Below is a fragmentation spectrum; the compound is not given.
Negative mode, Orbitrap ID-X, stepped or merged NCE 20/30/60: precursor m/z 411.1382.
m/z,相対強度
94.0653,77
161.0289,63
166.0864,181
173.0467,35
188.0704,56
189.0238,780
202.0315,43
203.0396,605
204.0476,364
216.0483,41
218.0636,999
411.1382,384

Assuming [M-H]-, what neutral mass results? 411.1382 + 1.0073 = 412.1455 Da.
95 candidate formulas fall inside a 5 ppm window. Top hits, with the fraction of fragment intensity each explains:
C14H20N8O7 0.0 ppm, 100%
C12H22F2N8O4S +0.5 ppm, 100%
C22H24N2O4S -0.5 ppm, 100%
C17H25ClN6O2S +1.6 ppm, 100%
Fragments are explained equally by C22H24N2O4S and C14H20N8O7; identified formula C22H24N2O4S (-0.5 ppm, RDBE 12).
Assigned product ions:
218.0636 C12H12NOS-, loss of C10H11NO3
204.0476 C11H10NOS-, loss of C11H13NO3
188.0704 C11H10NO2-, loss of C11H13NO2S
166.0864 C9H12NO2-, loss of C13H11NO2S
94.0653 C6H8N-, loss of C16H15NO4S
Substructure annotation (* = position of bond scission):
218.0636 *CSc1cc(C)c2ccc(OC)cc2n1
204.0476 *Sc1cc(C)c2ccc(OC)cc2n1
166.0864 *c1[nH]c(C)c(C(=O)OCC)c1C
94.0653 *c1[nH]c(C)c(*)c1C
Correct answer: c1(C)c(C(=O)CSc2cc(C)c3ccc(OC)cc3n2)[nH]c(C)c1C(=O)OCC with formula C22H24N2O4S
